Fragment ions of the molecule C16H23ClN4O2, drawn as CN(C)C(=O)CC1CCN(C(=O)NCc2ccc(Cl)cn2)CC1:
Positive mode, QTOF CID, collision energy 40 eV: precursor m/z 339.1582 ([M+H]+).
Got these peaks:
72.0446:30[C3H6NO+] 82.0652:25[C5H8N+] 126.0111:100[C6H5ClN+] 126.0920:96[C7H12NO+] 154.1232:32[C9H16NO+] 169.0172:31[C7H6ClN2O+] 197.1287:13[C10H17N2O2+]
